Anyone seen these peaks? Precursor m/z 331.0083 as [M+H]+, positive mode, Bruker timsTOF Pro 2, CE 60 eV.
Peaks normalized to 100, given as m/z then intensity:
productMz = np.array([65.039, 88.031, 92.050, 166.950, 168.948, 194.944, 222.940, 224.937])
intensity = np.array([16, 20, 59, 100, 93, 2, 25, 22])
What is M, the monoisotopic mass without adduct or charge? 330.0004. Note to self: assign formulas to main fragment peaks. 222.940 C9H4BrO2+; 166.950 C7H4Br+; 92.050 C6H6N+; 88.031 C7H4+. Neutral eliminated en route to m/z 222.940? C6H8N2. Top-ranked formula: C15H11BrN2O2. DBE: 11. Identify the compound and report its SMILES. Cc1cccc(NC(=O)c2cc3cccc(Br)c3o2)n1. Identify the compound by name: 7-bromo-N-(6-methylpyridin-2-yl)-1-benzofuran-2-carboxamide.
